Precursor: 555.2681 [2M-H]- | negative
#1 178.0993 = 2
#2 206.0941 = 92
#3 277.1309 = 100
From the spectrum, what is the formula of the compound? C13H18N4O3. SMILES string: c1c[nH]c(=O)cc1C(=O)N1CCN(C(=O)NCC)CC1. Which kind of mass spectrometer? Bruker timsTOF Pro 2. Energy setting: 40 eV. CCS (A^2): 227.8.
